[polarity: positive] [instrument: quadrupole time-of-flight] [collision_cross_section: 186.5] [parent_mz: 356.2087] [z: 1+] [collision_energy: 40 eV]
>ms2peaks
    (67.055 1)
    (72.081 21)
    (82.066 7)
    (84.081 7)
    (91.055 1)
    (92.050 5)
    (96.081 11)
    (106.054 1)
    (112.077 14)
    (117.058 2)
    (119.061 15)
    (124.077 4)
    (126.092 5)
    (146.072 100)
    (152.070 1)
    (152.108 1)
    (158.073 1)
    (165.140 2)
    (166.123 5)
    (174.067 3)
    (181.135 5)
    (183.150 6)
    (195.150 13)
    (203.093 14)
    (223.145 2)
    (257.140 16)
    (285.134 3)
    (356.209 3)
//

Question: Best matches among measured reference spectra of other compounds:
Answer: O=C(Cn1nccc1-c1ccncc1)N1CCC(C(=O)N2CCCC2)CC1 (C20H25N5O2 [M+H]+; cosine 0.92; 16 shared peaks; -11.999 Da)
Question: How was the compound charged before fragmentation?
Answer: [M+H]+
Question: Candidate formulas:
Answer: C19H25N5O2 (+1.7 ppm), C11H29N7O4S (+3.5 ppm), C12H30N5O5P (+8.4 ppm), C19H30FNO2S (+9.3 ppm), C24H25N3 (-9.6 ppm); 34 CHNOPSFCl formulas within 10 ppm
Question: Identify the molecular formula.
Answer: C19H25N5O2
Question: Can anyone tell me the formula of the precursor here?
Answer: C19H26N5O2+
Question: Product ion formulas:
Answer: 257.140 C14H17N4O+; 203.093 C10H11N4O+; 146.072 C8H8N3+; 119.061 C7H7N2+; 72.081 C4H10N+
Question: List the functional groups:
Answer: amide, piperidine, pyrrolidine, pyrazole
Question: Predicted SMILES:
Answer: O=C(Cn1cc(-n2cccc2)cn1)N1CCC(C(=O)N2CCCC2)CC1
Question: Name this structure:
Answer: 2-[4-(1H-pyrrol-1-yl)-1H-pyrazol-1-yl]-1-[4-(pyrrolidine-1-carbonyl)piperidin-1-yl]ethan-1-one
